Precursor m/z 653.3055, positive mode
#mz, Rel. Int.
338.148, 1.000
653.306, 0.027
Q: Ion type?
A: [2M+Na]+
Q: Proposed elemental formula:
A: C17H21N3O3
Q: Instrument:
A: Bruker timsTOF Pro 2
Q: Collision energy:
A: 20 eV
Q: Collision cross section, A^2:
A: 256.3
